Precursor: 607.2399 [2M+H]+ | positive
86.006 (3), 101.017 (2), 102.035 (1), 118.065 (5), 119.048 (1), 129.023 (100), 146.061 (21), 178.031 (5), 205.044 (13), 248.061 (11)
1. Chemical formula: C14H17N5OS
2. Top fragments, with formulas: 248.061 C10H10N5OS+; 178.031 C9H8NOS+; 146.061 C9H8NO+; 129.023 C3H5N4S+; 118.065 C8H8N+
3. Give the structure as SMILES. CC(C)(C)n1nnnc1SCCOc1cccc(C#N)c1
4. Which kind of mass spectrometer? Bruker timsTOF Pro 2
5. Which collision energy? 60 eV
6. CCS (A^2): 236.8
